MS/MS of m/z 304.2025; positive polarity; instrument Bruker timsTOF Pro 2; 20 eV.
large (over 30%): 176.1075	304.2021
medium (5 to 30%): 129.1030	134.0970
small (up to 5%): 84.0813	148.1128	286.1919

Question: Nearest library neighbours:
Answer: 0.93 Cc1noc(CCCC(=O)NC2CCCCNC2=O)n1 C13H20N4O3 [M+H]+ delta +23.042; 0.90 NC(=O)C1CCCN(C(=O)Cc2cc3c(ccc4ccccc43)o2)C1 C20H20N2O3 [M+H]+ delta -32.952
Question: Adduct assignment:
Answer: [M+H]+
Question: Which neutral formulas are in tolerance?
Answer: C10H25N9S (-0.5 ppm), C17H25N3O2 (+1.8 ppm), C14H26FN3O3 (-2.0 ppm), C16H30ClNO2 (-4.2 ppm); 10 CHNOPSFCl formulas within 10 ppm
Question: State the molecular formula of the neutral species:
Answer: C17H25N3O2
Question: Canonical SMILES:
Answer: C1(=O)NCCCCC1NC(=O)CCc1cccc(N(C)C)c1
